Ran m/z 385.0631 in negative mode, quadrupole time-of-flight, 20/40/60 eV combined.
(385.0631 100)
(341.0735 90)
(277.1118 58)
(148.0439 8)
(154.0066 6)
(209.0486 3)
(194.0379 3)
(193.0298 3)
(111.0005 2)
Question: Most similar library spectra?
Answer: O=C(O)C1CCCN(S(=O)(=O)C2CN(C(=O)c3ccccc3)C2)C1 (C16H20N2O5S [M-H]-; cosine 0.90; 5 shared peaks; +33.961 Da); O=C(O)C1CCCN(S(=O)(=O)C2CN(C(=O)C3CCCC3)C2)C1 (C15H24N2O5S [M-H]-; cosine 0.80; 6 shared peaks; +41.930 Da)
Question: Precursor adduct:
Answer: [M-H]-
Question: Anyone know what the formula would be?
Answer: C16H19ClN2O5S
Question: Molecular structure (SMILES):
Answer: O=C(O)C1CCCN(S(=O)(=O)C2CN(C(=O)c3cccc(Cl)c3)C2)C1
Question: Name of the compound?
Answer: 1-{[1-(3-chlorobenzoyl)azetidin-3-yl]sulfonyl}piperidine-3-carboxylic acid
